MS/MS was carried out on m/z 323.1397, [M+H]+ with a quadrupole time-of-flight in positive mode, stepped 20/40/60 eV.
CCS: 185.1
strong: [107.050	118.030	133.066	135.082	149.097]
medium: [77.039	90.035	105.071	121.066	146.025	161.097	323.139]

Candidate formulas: C11H20ClFN6O2 (+1.2 ppm), C19H18N2O3 (+2.1 ppm), C14H18F4N2O2 (+6.2 ppm), C12H23FN4OS2 (+8.4 ppm); 48 CHNOPSFCl formulas within 10 ppm. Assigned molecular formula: C19H18N2O3. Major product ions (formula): 149.097 C10H13O+; 135.082 C9H11O+; 133.066 C9H9O+; 118.030 C7H4NO+; 107.050 C7H7O+. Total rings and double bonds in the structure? 12. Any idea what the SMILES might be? CCOc1ccc(C2CC2NC(=O)c2nccc3occc23)cc1.
